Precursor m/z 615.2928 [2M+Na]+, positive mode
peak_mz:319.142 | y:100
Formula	C18H20N2O2
Precursor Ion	C36H40N4NaO4+
Instrument	Bruker timsTOF Pro 2
Collision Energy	20 eV
Ccs	232.1
